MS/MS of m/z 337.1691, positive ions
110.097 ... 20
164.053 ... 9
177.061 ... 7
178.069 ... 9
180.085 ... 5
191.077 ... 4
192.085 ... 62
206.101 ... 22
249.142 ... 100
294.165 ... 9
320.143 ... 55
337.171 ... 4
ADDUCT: [M+H]+
CANDIDATE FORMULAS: C16H24N4O2S (-0.5 ppm), C17H30Cl2O2 (-1.4 ppm), C13H26Cl2N6 (+6.6 ppm), C23H25Cl (-7.9 ppm); 42 CHNOPSFCl formulas within 10 ppm
FORMULA: C16H24N4O2S
FRAGMENTS: 320.143 C16H22N3O2S+; 249.142 C14H21N2S+; 192.085 C11H14NS+
SMILES: CC(C(=O)NC(N)=O)N1CCC(c2nc3c(s2)CCCC3)CC1
INSTRUMENT: Bruker timsTOF Pro 2
COLLISION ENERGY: stepped 20/40/60 eV
CCS: 267.8
